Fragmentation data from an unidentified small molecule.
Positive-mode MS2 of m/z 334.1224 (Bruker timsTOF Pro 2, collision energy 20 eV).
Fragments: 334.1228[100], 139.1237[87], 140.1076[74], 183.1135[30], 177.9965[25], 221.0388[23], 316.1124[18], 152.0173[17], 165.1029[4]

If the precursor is [M+H]+, then M = 334.1224 - 1.0073 = 333.1151 Da.
66 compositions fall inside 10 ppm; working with C16H19N3O3S (+1.2 ppm; RDBE 9).
Given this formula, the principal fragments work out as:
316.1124 C16H18N3O2S+, loss of water (H2O)
221.0388 C10H9N2O2S+, loss of C6H11NO
183.1135 C9H15N2O2+, loss of C7H5NOS
177.9965 C8H4NO2S+, loss of C8H16N2O
152.0173 C7H6NOS+, loss of C9H14N2O2
140.1076 C8H14NO+, loss of C8H6N2O2S
139.1237 C8H15N2+, loss of C8H5NO3S
Fragment-to-structure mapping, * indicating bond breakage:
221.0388 *CCNC(=O)c1cnc(-c2ccco2)s1
183.1135 *C(=O)NCCN1CCCCCC1=O
177.9965 *C(=O)c1cnc(-c2ccco2)s1
152.0173 *c1cnc(-c2ccco2)s1
Name: 2-(furan-2-yl)-N-[2-(2-oxoazepan-1-yl)ethyl]-1,3-thiazole-5-carboxamide; Formula: C16H19N3O3S; SMILES: O=C(NCCN1CCCCCC1=O)c1cnc(-c2ccco2)s1
